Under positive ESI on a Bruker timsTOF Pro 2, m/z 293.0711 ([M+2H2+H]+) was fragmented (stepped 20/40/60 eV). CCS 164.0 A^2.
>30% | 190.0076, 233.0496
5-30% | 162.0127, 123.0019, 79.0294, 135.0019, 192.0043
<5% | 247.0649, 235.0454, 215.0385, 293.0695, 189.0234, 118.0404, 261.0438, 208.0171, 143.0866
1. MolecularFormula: C11H13ClN2O3S
2. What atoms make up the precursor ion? C11H18ClN2O3S+
3. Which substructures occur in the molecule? amide, morpholine, thiophene, aryl chloride
4. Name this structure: 4-(5-chlorothiophene-2-carbonyl)-N-methylmorpholine-2-carboxamide
5. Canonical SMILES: CNC(=O)C1CN(C(=O)c2ccc(Cl)s2)CCO1
